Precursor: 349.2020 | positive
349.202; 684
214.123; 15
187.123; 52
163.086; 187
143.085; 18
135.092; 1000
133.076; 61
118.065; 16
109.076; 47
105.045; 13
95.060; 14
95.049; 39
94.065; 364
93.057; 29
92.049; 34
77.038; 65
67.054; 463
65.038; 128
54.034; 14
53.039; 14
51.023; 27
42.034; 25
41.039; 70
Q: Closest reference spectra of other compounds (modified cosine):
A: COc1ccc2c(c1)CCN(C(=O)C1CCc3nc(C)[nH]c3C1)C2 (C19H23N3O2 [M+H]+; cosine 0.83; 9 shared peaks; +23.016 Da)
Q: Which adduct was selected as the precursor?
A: [M+H]+
Q: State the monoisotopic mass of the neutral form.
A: 348.1950
Q: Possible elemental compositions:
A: C21H24N4O (-0.8 ppm), C14H21FN10 (+3.6 ppm), C9H27F2N8O2P (-4.4 ppm); 17 CHNOPSFCl formulas within 5 ppm
Q: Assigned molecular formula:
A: C21H24N4O
Q: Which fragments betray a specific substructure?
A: 77.038 = phenyl
Q: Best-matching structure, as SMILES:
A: Cc1nc2c([nH]1)CC(C(=O)N1CCC(C#N)(c3ccccc3)CC1)CC2
Q: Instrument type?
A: Orbitrap ID-X, MSn scans merged into one pseudo-MS2
Q: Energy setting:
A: stepped or merged NCE 20/40/45/60
